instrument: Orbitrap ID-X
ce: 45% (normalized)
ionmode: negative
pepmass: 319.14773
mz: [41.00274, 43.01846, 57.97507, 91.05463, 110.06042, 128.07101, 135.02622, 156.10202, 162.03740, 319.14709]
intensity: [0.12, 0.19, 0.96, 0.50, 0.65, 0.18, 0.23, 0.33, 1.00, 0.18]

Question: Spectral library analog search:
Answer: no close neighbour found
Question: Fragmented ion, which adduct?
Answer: [M-H]-
Question: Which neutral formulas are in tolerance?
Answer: C12H25ClN6S (0.0 ppm), C10H21FN8OS (+2.2 ppm), C17H24N2O2S (-2.6 ppm), C15H18F2N6 (-3.4 ppm), C17H21FN2O3 (+4.3 ppm); 18 CHNOPSFCl formulas within 5 ppm
Question: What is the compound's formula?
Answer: C17H24N2O2S
Question: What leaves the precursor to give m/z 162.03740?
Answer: C8H15NO2
Question: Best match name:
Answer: ethyl 1-[(2-phenylethyl)carbamothioyl]piperidine-4-carboxylate
Question: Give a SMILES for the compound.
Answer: CCOC(=O)C1CCN(C(=S)NCCc2ccccc2)CC1
